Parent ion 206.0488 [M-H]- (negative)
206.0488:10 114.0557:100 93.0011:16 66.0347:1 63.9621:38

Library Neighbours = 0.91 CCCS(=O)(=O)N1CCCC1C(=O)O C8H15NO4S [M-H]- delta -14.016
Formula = C7H13NO4S
Rdbe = 2
Name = N-(ethylsulfonyl)-DL-proline
Smiles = CCS(=O)(=O)N1CCCC1C(=O)O
Instrument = Orbitrap ID-X, MSn scans merged into one pseudo-MS2
Collision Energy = NCE 20/30/40/60 merged
